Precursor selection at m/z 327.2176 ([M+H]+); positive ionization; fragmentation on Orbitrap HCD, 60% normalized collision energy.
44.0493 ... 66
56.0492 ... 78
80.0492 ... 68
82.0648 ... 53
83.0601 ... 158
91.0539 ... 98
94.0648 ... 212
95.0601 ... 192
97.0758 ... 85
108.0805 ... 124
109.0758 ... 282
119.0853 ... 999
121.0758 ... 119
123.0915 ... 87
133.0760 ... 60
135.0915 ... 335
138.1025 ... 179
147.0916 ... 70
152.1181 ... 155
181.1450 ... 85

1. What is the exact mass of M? 326.2107
2. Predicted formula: C19H26N4O
3. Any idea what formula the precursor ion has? C19H27N4O+
4. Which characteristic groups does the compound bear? amide; secondary amine; benzene ring; pyrrolidine; imidazole
5. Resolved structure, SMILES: C1NCC(CNC(=O)Cc2cccc(CC)c2)C1c1cncn1C
